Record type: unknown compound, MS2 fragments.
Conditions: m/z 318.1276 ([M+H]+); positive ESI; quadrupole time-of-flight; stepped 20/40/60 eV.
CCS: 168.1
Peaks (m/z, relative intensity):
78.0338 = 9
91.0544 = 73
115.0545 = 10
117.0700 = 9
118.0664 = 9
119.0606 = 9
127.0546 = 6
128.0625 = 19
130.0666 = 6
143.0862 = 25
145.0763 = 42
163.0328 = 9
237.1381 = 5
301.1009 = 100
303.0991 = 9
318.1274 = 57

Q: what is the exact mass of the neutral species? 317.1198. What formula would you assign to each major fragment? 301.1009 C16H17N2O2S+; 145.0763 C9H9N2+; 91.0544 C7H7+. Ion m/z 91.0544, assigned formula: C7H7+. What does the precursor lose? H3N (ammonia) to 301.1009. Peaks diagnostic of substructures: 91.0544 = benzyl/tropylium. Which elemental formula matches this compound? C16H19N3O2S. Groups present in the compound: aniline nitrogen; sulfonamide; benzene ring; pyridine; pyrrolidine. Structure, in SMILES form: NS(=O)(=O)c1cccnc1N1CCC(Cc2ccccc2)C1.
